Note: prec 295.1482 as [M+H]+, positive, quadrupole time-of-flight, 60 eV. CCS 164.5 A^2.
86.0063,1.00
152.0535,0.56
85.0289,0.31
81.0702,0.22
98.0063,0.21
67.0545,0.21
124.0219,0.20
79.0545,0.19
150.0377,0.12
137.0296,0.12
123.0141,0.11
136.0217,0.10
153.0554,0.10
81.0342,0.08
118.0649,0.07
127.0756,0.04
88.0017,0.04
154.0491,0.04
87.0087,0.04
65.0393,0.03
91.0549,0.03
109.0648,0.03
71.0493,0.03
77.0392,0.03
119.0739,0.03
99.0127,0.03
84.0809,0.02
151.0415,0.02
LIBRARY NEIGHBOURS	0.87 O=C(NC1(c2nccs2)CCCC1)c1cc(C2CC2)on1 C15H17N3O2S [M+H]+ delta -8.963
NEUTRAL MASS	294.1402
FORMULA	C15H22N2O2S
SMILES	O=C(CCC1CCCO1)NC1(c2nccs2)CCCC1
